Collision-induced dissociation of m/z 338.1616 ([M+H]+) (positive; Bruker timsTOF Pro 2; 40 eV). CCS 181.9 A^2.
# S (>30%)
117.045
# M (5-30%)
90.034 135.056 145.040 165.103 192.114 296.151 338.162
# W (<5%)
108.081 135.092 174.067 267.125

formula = C18H19N5O2
smiles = Cc1nnc(C23CCCC2CN(C(=O)c2cc(C)c(C#N)cn2)C3)o1
